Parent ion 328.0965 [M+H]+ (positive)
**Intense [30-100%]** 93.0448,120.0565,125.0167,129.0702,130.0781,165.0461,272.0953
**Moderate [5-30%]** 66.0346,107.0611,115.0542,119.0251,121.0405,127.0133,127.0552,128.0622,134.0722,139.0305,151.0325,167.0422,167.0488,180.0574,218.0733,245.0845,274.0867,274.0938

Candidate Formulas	C16H14ClN5O (+1.6 ppm), C10H15F6NO4 (-4.0 ppm), C14H18NO6P (+6.3 ppm), C11H20ClFN3O3P (-6.9 ppm), C12H18N5O2PS (-8.1 ppm); 68 CHNOPSFCl formulas within 10 ppm
Formula	C16H14ClN5O
Smiles	O=C(c1ccc2nnnn2c1)N1CCC(c2cccc(Cl)c2)C1
Instrument	Bruker timsTOF Pro 2
Collision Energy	40 eV
Ccs	179.7
